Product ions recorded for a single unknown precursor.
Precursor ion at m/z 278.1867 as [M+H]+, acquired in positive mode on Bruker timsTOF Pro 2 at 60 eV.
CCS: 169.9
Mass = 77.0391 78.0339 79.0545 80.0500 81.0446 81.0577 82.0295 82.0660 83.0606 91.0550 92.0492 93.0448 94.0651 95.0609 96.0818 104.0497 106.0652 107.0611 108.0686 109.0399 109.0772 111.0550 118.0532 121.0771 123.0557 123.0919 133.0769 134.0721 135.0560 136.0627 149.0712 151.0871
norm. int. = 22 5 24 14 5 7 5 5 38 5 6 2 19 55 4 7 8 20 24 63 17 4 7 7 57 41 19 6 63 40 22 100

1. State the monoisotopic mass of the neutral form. 277.1790
2. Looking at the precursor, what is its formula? C15H24N3O2+
3. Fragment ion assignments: 151.0871 C8H11N2O+; 136.0627 C7H8N2O+; 135.0560 C7H7N2O+; 123.0919 C7H11N2+; 109.0399 C5H5N2O+; 108.0686 C6H8N2+; 83.0606 C4H7N2+; 79.0545 C6H7+
4. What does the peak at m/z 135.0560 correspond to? C7H7N2O+
5. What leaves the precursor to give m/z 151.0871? C7H13NO
6. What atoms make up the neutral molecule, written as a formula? C15H23N3O2
7. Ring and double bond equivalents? 6
8. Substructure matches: amide; pyrazole
9. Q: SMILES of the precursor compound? Cc1n[nH]c(C(C)C)c1C(=O)N1CC2(CCOCC2)C1
